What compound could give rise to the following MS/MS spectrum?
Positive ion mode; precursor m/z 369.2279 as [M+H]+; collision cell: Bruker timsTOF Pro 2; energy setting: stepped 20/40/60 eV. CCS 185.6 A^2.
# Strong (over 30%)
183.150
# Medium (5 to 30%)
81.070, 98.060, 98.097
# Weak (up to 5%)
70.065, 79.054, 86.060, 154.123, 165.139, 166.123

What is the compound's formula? C21H28N4O2. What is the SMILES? O=C1CCCN1CC1CCCCN1C(=O)NCCc1ccc2[nH]ccc2c1. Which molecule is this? N-[2-(1H-indol-5-yl)ethyl]-2-[(2-oxopyrrolidin-1-yl)methyl]piperidine-1-carboxamide.
